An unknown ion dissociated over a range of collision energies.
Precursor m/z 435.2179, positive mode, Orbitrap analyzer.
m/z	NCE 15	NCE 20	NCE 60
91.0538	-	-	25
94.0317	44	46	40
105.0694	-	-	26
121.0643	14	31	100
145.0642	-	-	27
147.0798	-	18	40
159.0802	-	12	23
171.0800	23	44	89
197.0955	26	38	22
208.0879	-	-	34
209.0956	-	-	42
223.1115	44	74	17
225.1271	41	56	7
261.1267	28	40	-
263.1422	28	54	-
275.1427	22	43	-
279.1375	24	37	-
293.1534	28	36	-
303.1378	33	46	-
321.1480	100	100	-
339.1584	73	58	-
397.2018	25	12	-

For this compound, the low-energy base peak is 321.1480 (C21H21O3+) and the high-energy base peak is 121.0643 (C8H9O+).
1. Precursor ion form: [M+H]+
2. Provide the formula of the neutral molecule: C24H31FO6
3. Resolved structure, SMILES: CC1(C)OC2CC3C4CC(F)C5=CC(=O)C=CC5(C)C4C(O)CC3(C)C2(C(=O)CO)O1
4. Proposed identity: flunisolide
